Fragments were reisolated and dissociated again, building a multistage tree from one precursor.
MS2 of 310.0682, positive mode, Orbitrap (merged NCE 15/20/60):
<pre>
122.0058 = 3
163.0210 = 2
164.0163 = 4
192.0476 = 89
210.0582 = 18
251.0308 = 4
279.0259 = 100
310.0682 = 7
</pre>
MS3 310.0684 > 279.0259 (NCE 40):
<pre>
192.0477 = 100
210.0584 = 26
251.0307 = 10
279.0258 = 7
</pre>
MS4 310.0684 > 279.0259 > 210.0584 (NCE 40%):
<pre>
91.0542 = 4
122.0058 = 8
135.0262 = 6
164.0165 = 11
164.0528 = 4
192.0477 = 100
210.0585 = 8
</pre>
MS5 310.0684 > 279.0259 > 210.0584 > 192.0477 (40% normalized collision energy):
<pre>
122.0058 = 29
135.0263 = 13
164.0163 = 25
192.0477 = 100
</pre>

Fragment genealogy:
C13H16N3O2S2+ -(CH5N)-> C12H11N2O2S2+
{"adduct": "[M+H]+", "formula": "C13H15N3O2S2", "smiles": "C1CCCc2c1sc1nc(SCC(=O)NC)[nH]c(=O)c21"}
